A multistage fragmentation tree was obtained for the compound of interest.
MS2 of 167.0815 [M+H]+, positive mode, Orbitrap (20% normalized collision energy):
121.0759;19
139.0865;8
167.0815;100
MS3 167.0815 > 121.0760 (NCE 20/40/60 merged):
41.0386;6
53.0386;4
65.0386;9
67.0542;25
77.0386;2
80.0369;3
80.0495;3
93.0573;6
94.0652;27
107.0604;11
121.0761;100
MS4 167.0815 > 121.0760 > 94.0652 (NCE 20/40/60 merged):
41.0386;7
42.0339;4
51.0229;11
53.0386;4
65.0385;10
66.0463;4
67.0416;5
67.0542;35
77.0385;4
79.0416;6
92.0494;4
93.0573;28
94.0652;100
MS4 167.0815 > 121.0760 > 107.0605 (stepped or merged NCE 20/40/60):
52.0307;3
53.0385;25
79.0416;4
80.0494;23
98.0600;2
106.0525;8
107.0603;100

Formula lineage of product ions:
C8H11N2O2+ -(CH2O2)-> C7H9N2+ -(CHN)-> C6H8N+
C8H11N2O2+ -(CH2O2)-> C7H9N2+ -(CH2)-> C6H7N2+
So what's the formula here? C8H10N2O2
Compound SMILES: CC(C)(C(=O)O)c1cncnc1
